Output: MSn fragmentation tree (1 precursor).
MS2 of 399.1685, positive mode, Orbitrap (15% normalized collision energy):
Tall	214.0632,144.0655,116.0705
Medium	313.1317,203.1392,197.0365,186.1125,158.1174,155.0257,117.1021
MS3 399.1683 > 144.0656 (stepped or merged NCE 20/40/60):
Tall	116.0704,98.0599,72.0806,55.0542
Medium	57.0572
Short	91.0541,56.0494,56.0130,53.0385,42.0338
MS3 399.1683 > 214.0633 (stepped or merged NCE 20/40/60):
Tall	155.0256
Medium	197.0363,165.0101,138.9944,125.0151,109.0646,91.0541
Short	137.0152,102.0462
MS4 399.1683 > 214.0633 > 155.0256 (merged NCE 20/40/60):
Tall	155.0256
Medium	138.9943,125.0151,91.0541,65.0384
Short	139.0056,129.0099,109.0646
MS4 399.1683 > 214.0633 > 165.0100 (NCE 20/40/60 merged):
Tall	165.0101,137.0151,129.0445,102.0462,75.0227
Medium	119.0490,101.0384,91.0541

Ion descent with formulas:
C19H28ClN2O5+ -(C13H18ClNO2)-> C6H10NO3+
C19H28ClN2O5+ -(C9H15NO3)-> C10H13ClNO2+ -(C2H5NO)-> C8H8ClO+
C19H28ClN2O5+ -(C9H15NO3)-> C10H13ClNO2+ -(CH7NO)-> C9H6ClO+
1. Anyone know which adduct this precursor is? [M+H]+
2. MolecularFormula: C19H27ClN2O5
3. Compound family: Peptidomimetics / Hybrid peptides
4. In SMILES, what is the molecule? COC(=O)CC(NC(=O)C(NC(=O)OC(C)C)C(C)C)c1ccc(Cl)cc1
5. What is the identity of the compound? (S,S)-Valifenalate
